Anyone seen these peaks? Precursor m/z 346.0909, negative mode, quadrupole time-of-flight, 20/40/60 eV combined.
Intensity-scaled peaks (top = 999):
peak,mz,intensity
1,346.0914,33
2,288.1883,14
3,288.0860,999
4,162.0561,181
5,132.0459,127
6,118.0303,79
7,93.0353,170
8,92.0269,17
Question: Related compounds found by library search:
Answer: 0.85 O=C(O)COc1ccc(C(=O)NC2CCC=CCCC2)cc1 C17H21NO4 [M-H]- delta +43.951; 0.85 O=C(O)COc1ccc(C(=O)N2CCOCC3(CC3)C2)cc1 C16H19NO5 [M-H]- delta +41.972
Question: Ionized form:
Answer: [M-H]-
Question: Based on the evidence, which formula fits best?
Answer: C15H16F3NO5
Question: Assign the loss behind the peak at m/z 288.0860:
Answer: C2H2O2
Question: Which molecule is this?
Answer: 2-{4-[3-(2,2,2-trifluoroethyl)morpholine-4-carbonyl]phenoxy}acetic acid
Question: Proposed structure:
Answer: O=C(O)COc1ccc(C(=O)N2CCOCC2CC(F)(F)F)cc1
